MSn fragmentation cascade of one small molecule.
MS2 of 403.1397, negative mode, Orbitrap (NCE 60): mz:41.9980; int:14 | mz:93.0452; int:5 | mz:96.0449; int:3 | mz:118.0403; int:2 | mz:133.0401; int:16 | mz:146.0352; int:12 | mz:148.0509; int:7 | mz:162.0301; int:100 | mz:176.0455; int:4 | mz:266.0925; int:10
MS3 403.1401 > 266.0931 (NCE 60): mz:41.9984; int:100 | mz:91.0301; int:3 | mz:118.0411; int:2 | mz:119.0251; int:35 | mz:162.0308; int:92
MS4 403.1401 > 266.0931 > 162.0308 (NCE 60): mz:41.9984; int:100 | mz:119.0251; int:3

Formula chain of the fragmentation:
C22H19N4O4- -(C7H7NO2)-> C15H12N3O2- -(C8H8)-> C7H4N3O2-
{"adduct": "[M-H]-", "formula": "C22H20N4O4", "smiles": "c1ccc2c(n1)c(=O)n(CCc1ccccc1)c(=O)n2CC(=O)NCc1ccco1"}
